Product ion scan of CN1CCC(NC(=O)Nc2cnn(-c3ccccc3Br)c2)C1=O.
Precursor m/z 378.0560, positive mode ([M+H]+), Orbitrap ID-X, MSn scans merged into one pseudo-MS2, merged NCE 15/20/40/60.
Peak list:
42.0339 5 C2H4N+
44.0495 39 C2H6N+
56.0495 3 C3H6N+
115.0863 100 C5H11N2O+
130.0524 2
157.0633 2 C9H7N3+
185.0582 5 C10H7N3O+
263.9768 6 C10H7BrN3O+
378.0563 2 C15H17BrN5O2+
